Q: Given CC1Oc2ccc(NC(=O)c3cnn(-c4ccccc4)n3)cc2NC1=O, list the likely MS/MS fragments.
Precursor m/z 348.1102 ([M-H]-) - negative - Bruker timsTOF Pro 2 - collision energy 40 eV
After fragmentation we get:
Dominant, >30%: 92.051, 117.046, 203.046. Intermediate, 5-30%: 144.057, 149.035, 175.052. Minor, <5%: 159.022, 175.018, 175.059.
